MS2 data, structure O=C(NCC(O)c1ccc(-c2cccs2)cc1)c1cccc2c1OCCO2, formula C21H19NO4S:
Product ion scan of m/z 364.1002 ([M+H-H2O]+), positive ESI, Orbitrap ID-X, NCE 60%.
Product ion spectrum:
79.0538:5[C6H7+] 107.0124:11[C6H3O2+] 107.0488:9[C7H7O+] 121.0281:3[C7H5O2+] 135.0438:3[C8H7O2+] 163.0388:100[C9H7O3+]
